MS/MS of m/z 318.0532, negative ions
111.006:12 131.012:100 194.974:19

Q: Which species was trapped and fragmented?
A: [M-H]-
Q: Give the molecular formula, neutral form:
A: C12H12F3N3O2S
Q: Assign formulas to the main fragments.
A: 194.974 C6H2F3O2S-, 131.012 C6H2F3-, 111.006 C6HF2-
Q: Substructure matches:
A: sulfonamide, benzene ring, pyrazole, aryl fluoride
Q: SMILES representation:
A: CC(C)c1cc(NS(=O)(=O)c2cc(F)c(F)c(F)c2)[nH]n1
Q: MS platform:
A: Bruker timsTOF Pro 2
Q: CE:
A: 40 eV
Q: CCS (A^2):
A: 163.7
